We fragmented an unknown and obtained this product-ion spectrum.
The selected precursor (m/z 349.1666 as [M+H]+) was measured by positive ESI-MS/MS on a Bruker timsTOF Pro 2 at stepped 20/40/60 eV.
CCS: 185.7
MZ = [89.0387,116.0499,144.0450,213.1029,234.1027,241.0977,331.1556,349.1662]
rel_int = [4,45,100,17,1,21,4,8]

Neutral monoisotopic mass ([M+H]+): 349.1666 - 1.0073 = 348.1593 Da
formula_candidates=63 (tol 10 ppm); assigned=C20H20N4O2; error=+2.0 ppm; rdbe=13
Working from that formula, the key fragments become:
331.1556 C20H19N4O+, loss of water (H2O)
241.0977 C14H13N2O2+, loss of C6H8N2
213.1029 C13H13N2O+, loss of C7H8N2O
144.0450 C9H6NO+, loss of C11H15N3O
116.0499 C8H6N+, loss of C12H15N3O2
Bond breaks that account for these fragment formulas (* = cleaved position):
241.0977 *C(=O)C1CCCN1C(=O)c1cccc2[nH]ccc12
213.1029 *C1CCCN1C(=O)c1cccc2[nH]ccc12
144.0450 *C(=O)c1cccc2[nH]ccc12
116.0499 *c1cccc2[nH]ccc12
The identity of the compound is Cc1cccc(NC(=O)C2CCCN2C(=O)c2cccc3[nH]ccc23)n1, formula C20H20N4O2.
